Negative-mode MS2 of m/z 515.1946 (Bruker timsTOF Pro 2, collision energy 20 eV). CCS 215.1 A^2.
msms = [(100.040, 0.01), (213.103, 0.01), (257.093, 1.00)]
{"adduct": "[2M-H]-", "formula": "C14H14N2O3", "fragments": "257.093 C14H13N2O3-", "groups": "carboxylic acid; amide; benzene ring; indole", "smiles": "c1cccc2[nH]cc(CC(=O)N3CC(C(=O)O)C3)c12"}
